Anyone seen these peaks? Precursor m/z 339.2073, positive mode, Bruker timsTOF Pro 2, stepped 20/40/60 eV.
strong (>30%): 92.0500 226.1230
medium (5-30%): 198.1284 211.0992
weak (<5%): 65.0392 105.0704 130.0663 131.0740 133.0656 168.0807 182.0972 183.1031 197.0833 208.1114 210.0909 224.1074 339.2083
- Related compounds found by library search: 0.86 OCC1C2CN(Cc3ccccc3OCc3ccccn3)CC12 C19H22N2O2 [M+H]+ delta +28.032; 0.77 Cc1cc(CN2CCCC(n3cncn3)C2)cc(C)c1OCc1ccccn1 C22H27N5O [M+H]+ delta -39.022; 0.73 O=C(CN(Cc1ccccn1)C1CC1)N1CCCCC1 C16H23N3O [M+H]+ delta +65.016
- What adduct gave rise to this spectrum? [M+H]+
- Formulas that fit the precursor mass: C14H26N8S (-0.3 ppm), C21H26N2O2 (+1.8 ppm), C13H31ClN6S (-5.7 ppm), C16H24F2N6 (-9.0 ppm), C18H27F5 (-9.7 ppm); 29 CHNOPSFCl formulas within 10 ppm
- what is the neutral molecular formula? C21H26N2O2
- Fragment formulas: 226.1230 C15H16NO+; 211.0992 C14H13NO+; 92.0500 C6H6N+
- Tentative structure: Cc1cc(CN2CC3C(CO)C3C2)cc(C)c1OCc1ccccn1
- So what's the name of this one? [(1R,5S,6R)-3-({3,5-dimethyl-4-[(pyridin-2-yl)methoxy]phenyl}methyl)-3-azabicyclo[3.1.0]hexan-6-yl]methanol
